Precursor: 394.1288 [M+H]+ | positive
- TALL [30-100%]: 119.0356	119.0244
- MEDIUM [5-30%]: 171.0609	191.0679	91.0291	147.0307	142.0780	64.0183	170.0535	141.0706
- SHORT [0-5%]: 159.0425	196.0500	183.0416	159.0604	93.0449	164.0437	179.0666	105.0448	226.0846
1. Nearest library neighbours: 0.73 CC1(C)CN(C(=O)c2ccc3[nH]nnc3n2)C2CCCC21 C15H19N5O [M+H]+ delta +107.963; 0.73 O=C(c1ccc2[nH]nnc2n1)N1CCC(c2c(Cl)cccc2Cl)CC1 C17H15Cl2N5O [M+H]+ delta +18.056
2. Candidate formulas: C18H15F4N5O (+0.6 ppm), C23H15N5O2 (-2.7 ppm), C14H19F3N5O3P (+9.6 ppm), C12H23N7O4S2 (-9.6 ppm); 135 CHNOPSFCl formulas within 10 ppm
3. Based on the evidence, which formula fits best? C18H15F4N5O
4. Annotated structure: O=C(c1ccc2[nH]nnc2n1)N1CCC(F)(c2ccccc2C(F)(F)F)CC1
5. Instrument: Bruker timsTOF Pro 2
6. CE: 60 eV
7. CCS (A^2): 185.7
